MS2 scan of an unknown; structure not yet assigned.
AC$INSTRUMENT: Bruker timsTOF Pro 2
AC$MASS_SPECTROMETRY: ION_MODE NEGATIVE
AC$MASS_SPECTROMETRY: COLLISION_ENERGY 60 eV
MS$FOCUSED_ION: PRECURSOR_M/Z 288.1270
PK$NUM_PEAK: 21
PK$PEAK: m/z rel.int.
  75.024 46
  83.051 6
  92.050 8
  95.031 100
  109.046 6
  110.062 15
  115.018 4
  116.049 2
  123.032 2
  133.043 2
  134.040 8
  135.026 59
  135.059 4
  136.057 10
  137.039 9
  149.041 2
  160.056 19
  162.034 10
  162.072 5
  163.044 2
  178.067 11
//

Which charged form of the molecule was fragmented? [M-H]-. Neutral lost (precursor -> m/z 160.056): C4H8N4O. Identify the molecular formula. C14H16FN5O. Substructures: amide; benzene ring; pyrrolidine; aryl fluoride. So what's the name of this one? 1-[2-(3-fluorophenyl)pyrrolidin-1-yl]-3-(2H-1,2,3,4-tetrazol-5-yl)propan-1-one. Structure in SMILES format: O=C(CCc1nn[nH]n1)N1CCCC1c1cccc(F)c1.
